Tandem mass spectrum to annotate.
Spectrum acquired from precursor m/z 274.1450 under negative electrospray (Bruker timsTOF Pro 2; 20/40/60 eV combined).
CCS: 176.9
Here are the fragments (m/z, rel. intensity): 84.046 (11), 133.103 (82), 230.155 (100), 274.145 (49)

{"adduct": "[M-H]-", "neutral_mass": "275.1521", "precursor_ion": "C16H20NO3-", "fragments": "230.155 C15H20NO-; 133.103 C10H13-; 84.046 C4H6NO-", "neutral_losses": "CO2 (carbon dioxide) to 230.155", "formula": "C16H21NO3", "rdbe": "7", "groups": "carboxylic acid, amide, benzene ring", "smiles": "Cc1cc(C)c(CCNC(=O)C2(C(=O)O)CC2)c(C)c1"}
